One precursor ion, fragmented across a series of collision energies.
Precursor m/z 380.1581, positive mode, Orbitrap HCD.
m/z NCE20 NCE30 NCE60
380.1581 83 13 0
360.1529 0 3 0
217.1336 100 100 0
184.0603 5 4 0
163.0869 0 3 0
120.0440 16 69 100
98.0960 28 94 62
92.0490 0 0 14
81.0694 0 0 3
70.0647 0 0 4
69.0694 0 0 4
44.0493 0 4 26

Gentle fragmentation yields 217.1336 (C13H17N2O+) as the main ion, while stronger fragmentation makes 120.0440 (C7H6NO+) the main ion.
- Adduct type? [M+H]+
- Give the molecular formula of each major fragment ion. 217.1336 C13H17N2O+; 120.0440 C7H6NO+; 98.0960 C6H12N+; 92.0490 C6H6N+; 44.0493 C2H6N+
- Assigned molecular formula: C19H20F3N3O2
- Structure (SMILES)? O=C(Cc1cccnc1)N1CCCC(COc2ncccc2C(F)(F)F)C1
